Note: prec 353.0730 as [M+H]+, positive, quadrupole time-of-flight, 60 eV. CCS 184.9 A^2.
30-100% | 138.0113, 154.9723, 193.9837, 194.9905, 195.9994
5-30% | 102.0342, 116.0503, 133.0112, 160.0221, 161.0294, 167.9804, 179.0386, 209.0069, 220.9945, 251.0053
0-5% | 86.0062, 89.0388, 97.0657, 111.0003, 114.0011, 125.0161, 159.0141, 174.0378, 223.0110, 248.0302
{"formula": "C16H17ClN2O3S", "smiles": "CC1OCCC1(O)CNC(=O)c1cnc(-c2ccccc2Cl)s1"}
